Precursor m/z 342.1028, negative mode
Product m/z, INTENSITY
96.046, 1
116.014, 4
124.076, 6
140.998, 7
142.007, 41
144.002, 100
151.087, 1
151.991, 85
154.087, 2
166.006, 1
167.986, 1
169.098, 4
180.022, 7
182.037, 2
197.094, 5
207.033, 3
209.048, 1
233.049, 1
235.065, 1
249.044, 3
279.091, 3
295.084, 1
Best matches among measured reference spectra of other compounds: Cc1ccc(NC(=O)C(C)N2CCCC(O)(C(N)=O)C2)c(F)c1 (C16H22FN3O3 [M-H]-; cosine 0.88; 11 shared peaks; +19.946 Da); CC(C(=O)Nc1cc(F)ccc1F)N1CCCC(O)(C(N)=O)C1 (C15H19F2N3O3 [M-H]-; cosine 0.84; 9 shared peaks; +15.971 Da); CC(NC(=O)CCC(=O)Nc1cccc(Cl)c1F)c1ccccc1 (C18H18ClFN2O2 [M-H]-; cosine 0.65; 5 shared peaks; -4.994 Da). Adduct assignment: [M-H]-. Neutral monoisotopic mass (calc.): 343.1099. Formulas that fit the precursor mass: C15H19ClFN3O3 (+0.5 ppm), C10H19ClF5N3O2 (+4.3 ppm), C15H19ClF5N (-7.4 ppm), C12H17N5O7 (-7.9 ppm); 66 CHNOPSFCl formulas within 10 ppm. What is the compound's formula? C15H19ClFN3O3. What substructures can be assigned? amide; alcohol; tertiary amine; benzene ring; piperidine; aryl fluoride; aryl chloride. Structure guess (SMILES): CC(C(=O)Nc1cc(Cl)ccc1F)N1CCCC(O)(C(N)=O)C1. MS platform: Bruker timsTOF Pro 2. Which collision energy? 40 eV. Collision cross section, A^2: 176.3.
